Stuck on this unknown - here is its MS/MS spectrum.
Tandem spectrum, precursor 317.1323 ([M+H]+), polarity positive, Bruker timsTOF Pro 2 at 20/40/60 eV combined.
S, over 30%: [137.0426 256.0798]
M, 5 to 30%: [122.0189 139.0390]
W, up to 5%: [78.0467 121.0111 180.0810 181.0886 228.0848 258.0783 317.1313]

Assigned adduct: [M+H]+. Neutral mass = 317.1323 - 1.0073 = 316.1250 Da.
Of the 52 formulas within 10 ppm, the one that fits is C17H20N2O2S (+1.5 ppm, RDBE 9).
The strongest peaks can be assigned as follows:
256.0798 C15H14NOS+, loss of C2H7NO
137.0426 C8H9S+, loss of C9H12N2O2
122.0189 C7H6S+, loss of C10H15N2O2
121.0111 C7H5S+, loss of C10H16N2O2
Conclusion: N-(2-hydroxyethyl)-3-({[4-(methylsulfanyl)phenyl]methyl}amino)benzamide, C17H20N2O2S, c1cc(CNc2cccc(C(=O)NCCO)c2)ccc1SC.
